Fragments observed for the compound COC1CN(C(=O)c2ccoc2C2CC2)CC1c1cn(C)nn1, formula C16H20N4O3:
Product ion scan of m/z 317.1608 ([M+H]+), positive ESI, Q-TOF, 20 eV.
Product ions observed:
# m/z,RelativeIntensity
79.0544,20
107.0496,127
126.0918,40
135.0447,999
137.0577,27
138.0921,26
209.1040,233
270.0851,28
289.1299,22
317.1615,315
CCS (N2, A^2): 172.9
